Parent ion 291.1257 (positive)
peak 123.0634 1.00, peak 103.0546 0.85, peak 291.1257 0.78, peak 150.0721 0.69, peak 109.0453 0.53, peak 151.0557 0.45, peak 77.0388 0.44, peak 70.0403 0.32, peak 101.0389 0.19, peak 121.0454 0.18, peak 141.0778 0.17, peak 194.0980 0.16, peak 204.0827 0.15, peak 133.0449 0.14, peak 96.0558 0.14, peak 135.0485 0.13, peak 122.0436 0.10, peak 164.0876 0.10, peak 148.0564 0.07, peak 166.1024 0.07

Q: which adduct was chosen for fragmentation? [M+H]+
Monoisotopic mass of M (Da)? 290.1179
Candidate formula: C14H15FN4O2
Identify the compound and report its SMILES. CC(C(=O)NC1(c2ccccc2F)COC1)n1cncn1
Which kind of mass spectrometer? Bruker timsTOF Pro 2
CE: 20/40/60 eV combined
Collision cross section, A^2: 170.0
